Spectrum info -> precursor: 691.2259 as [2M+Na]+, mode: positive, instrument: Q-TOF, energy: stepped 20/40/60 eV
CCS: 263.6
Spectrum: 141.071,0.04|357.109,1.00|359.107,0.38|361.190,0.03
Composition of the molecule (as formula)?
C16H19ClN4O2
Give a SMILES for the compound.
C(=O)(Nc1nc2cccc(Cl)c2n1C)C1(C)CCN(C(C)=O)C1
